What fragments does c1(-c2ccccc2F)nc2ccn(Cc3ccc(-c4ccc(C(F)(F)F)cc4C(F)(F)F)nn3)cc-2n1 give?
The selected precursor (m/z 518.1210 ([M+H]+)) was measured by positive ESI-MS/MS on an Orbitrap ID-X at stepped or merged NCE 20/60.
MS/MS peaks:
122.0397 [5]
188.0431 [54]
201.0319 [4]
207.0416 [4]
208.0494 [41]
213.0696 [18]
214.0775 [13]
226.0777 [27]
227.0480 [100]
230.0725 [6]
237.0323 [84]
251.0287 [4]
252.0929 [25]
257.0384 [67]
276.0809 [4]
277.0447 [16]
279.1044 [11]
451.0976 [4]
458.1025 [10]
518.1205 [58]
